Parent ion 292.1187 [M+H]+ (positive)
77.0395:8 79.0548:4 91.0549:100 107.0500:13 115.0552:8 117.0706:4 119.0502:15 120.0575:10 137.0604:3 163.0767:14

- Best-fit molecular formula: C15H17NO5
- Assign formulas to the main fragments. 163.0767 C10H11O2+; 120.0575 C8H8O+; 119.0502 C8H7O+; 117.0706 C9H9+; 115.0552 C9H7+; 107.0500 C7H7O+; 91.0549 C7H7+; 77.0395 C6H5+
- Assigned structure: O=C(O)C1CC1C(=O)NCCc1ccc2c(c1)OCCO2
- Which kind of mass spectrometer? Bruker timsTOF Pro 2
- Which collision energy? 60 eV
- CCS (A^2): 166.1
